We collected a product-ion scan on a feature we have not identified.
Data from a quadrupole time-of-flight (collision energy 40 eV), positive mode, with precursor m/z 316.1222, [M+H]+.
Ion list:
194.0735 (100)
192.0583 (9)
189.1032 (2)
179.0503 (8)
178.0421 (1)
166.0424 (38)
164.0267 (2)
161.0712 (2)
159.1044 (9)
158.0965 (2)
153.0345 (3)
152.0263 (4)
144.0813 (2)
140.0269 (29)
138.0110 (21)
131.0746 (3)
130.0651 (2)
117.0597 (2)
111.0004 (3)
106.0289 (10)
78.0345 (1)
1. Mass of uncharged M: 315.1138
2. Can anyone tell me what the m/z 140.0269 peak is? C7H7ClN+
3. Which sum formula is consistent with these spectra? C17H18ClN3O
4. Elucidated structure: c1(N2CCC(NC(=O)c3ccncc3)CC2)ccc(Cl)cc1
5. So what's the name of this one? N-[1-(4-chlorophenyl)piperidin-4-yl]pyridine-4-carboxamide
